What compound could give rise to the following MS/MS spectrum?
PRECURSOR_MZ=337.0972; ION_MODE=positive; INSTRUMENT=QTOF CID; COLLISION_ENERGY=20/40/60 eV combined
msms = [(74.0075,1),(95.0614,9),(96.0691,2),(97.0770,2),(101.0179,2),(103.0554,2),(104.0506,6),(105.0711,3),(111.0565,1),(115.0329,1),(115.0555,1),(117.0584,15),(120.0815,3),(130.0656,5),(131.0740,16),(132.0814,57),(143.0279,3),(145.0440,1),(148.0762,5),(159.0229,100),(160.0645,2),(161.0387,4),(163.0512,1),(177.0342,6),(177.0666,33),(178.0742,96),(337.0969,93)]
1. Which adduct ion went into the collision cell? [M+H]+
2. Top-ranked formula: C14H16N4O4S
3. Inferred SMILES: Cc1nc(S(=O)(=O)N2CCCc3ccc([N+](=O)[O-])cc32)cn1C
